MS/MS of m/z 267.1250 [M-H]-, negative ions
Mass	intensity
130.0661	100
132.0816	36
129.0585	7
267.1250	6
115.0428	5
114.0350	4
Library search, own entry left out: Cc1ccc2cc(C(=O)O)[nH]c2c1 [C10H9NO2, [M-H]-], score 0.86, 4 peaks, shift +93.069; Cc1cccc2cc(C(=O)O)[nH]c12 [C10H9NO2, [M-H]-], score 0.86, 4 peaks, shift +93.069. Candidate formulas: C15H16N4O (-0.5 ppm), C14H20O5 (+4.5 ppm), C12H17FN4O2 (-4.8 ppm); 9 CHNOPSFCl formulas within 5 ppm. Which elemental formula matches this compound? C15H16N4O. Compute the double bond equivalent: 10. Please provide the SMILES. Cc1ncc(NC(=O)N2CCc3cc(C)ccc32)cn1. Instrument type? Orbitrap ID-X, MSn scans merged into one pseudo-MS2. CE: NCE 20/30/40/60 merged.
